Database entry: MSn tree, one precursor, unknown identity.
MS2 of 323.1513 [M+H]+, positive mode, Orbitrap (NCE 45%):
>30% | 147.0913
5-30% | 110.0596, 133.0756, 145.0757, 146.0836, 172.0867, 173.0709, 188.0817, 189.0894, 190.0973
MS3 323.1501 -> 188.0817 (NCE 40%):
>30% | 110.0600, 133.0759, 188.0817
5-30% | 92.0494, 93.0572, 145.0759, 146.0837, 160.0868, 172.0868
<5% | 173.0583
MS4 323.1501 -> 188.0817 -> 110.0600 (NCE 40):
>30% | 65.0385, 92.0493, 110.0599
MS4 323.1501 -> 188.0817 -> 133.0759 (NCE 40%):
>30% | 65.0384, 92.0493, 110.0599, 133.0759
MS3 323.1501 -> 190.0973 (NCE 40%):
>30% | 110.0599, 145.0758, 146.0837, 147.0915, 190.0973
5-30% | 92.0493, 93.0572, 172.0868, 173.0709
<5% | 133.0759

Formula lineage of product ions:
C18H19N4O2+ -(C8H9NO)-> C10H10N3O+ -(C2HNO)-> C8H9N2+
C18H19N4O2+ -(C8H7NO)-> C10H12N3O+
Formula	C18H18N4O2
Smiles	COc1ccccc1C=NNC(=O)c1c(C)nc2ccc(C)cn12
